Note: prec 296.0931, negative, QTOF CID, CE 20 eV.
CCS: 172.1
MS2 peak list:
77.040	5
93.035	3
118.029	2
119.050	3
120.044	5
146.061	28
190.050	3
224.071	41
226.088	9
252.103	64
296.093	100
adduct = [M-H]-
formula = C17H15NO4
smiles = O=C(O)c1cccc(C(=O)N2CCOc3ccccc3C2)c1
name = 3-(2,3,4,5-tetrahydro-1,4-benzoxazepine-4-carbonyl)benzoic acid
